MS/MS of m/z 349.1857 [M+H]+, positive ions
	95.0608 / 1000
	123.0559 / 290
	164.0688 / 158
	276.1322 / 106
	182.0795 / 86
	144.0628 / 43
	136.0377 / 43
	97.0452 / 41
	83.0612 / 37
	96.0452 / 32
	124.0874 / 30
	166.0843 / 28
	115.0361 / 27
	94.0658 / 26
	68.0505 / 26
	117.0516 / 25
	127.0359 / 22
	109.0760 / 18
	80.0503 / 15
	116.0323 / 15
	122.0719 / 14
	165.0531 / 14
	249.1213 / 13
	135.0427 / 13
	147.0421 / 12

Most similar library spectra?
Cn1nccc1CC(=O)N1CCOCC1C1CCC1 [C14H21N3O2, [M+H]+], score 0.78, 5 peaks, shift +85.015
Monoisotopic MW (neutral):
348.1773
Molecular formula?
C15H23F3N4O2
Assign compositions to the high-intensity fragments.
276.1322 C12H17F3N3O+; 182.0795 C7H11F3NO+; 164.0688 C7H9F3N+; 136.0377 C5H5F3N+; 95.0608 C5H7N2+; 83.0612 C4H7N2+
Resolved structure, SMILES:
CN(C)C(C(=O)N1CCC(CO)(C(F)(F)F)CC1)c1cncn1C
MS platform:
Bruker timsTOF Pro 2
Which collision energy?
60 eV
CCS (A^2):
175.8
